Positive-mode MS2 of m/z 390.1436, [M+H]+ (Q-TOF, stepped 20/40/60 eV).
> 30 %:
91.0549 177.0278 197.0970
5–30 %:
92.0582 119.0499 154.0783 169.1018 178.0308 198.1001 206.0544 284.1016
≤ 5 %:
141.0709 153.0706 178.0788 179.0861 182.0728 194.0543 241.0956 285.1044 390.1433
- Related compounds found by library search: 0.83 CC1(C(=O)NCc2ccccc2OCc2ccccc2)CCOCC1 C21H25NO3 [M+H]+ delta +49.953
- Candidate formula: C20H18F3N3O2
- Main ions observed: 284.1016 C13H13F3N3O+; 206.0544 C7H7F3N3O+; 194.0543 C6H7F3N3O+; 177.0278 C6H4F3N2O+
- IHD? 12
- Notes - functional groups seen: amide, benzene ring, pyrazole, trifluoromethyl
- Assigned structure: O=C(NCc1ccccc1OCc1ccccc1)c1cnn(CC(F)(F)F)c1
